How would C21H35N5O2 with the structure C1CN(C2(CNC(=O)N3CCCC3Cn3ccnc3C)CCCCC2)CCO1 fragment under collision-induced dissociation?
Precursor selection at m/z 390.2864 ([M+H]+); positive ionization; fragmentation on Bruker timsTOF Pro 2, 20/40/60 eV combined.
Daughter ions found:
84.0812[24] [C5H10N+]
127.0869[49] [C6H11N2O+]
182.1544[17] [C11H20NO+]
221.1652[100] [C13H21N2O+]
303.2184[29] [C17H27N4O+]
390.2869[83] [C21H36N5O2+]
Ion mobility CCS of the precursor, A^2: 188.6
